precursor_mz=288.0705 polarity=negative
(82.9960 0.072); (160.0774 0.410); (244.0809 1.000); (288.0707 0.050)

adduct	[M-H]-
formula	C15H15NO3S
fragments	244.0809 C14H14NOS-; 160.0774 C10H10NO-; 82.9960 C4H3S-
smiles	c1ccsc1C(=O)Nc1ccc(C(C)(C)C(=O)O)cc1
name	2-methyl-2-[4-(thiophene-2-amido)phenyl]propanoic acid
instrument	Bruker timsTOF Pro 2
collision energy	20 eV
ccs	170.9
